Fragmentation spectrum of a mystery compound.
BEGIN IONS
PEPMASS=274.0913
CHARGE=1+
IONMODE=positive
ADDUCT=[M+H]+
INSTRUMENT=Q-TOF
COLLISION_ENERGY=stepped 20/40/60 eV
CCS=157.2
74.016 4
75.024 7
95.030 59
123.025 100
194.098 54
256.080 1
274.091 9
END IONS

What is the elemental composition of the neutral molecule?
C12H16FNO3S
2D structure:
CC(C)(CNC(=O)c1cccc(F)c1)S(C)(=O)=O
